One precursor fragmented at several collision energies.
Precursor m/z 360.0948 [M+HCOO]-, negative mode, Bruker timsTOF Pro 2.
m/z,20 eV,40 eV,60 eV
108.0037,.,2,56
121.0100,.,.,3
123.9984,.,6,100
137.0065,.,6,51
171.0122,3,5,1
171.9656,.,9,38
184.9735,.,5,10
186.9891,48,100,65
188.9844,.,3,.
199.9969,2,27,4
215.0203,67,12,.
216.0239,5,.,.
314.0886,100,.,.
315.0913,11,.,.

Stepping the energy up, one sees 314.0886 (C14H20NO3S2-) lose its lead to 123.9984 (C6H4OS-).
1. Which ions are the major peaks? 314.0886 C14H20NO3S2-; 215.0203 C9H11O2S2-; 186.9891 C7H7O2S2-; 184.9735 C7H5O2S2-; 171.9656 C6H4O2S2-; 137.0065 C7H5OS-; 123.9984 C6H4OS-; 108.0037 C6H4S-
2. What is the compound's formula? C14H21NO3S2
3. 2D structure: CC(Sc1ccc(S(C)(=O)=O)cc1)C(=O)NC(C)(C)C
